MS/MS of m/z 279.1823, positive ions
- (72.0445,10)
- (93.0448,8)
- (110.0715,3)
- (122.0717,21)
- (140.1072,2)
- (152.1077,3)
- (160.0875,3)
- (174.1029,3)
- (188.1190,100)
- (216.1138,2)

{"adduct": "[M+H]+", "neutral_mass": "278.1743", "formula": "C14H22N4O2", "fragments": "188.1190 C11H14N3+, 122.0717 C6H8N3+, 72.0445 C3H6NO+", "smiles": "CN(C)C(=O)CC1(O)CCCN(c2nccnc2C)C1", "name": "2-[3-hydroxy-1-(3-methylpyrazin-2-yl)piperidin-3-yl]-N,N-dimethylacetamide", "instrument": "Bruker timsTOF Pro 2", "collision_energy": "40 eV", "ccs": "160.8"}
